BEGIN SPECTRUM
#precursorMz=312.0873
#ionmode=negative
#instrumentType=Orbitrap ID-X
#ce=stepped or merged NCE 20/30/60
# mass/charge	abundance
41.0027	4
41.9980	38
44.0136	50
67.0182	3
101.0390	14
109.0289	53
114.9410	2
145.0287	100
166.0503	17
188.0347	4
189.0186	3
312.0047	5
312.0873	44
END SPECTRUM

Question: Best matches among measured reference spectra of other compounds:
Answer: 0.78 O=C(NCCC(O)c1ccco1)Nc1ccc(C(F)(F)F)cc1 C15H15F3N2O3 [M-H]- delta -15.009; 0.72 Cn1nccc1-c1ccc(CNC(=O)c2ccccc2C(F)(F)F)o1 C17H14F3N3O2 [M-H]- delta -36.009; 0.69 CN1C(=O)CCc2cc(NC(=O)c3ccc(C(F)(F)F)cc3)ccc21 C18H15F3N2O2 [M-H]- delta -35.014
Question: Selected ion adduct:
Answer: [M-H]-
Question: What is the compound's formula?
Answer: C17H15NO5
Question: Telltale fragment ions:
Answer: 41.9980 = cyanate
Question: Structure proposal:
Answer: O=C(NCCC(O)c1ccco1)c1cc(=O)c2ccccc2o1
